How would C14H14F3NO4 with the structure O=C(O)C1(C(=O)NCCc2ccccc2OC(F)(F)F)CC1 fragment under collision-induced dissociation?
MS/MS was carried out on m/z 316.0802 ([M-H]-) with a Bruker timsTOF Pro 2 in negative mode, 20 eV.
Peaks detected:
masses: [84.046,84.992,175.038,316.081]
heights: [83,23,26,100]
